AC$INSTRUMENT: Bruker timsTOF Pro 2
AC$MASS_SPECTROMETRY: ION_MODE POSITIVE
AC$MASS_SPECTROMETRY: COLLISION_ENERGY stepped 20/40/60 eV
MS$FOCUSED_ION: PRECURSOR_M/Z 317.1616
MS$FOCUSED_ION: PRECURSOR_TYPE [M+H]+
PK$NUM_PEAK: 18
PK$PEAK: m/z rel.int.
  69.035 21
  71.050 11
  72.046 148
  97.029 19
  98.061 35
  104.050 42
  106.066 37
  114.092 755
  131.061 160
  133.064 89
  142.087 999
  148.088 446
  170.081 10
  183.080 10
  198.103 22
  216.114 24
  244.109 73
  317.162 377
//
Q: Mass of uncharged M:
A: 316.1535
Q: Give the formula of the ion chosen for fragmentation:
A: C16H21N4O3+
Q: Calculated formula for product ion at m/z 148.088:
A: C8H10N3+
Q: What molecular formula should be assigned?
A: C16H20N4O3
Q: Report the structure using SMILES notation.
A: CCc1cccnc1-c1noc(C2CCC(C(=O)N(C)C)O2)n1
